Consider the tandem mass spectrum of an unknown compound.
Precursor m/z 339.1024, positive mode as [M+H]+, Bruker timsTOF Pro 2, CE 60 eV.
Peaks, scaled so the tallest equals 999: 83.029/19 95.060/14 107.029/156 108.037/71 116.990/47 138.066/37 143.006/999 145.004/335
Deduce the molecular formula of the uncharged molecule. C15H16ClFN4O2
Canonical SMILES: C1C(C(=O)N(C)Cc2ccc(F)c(Cl)c2)CCc2n[nH]c(=O)n21
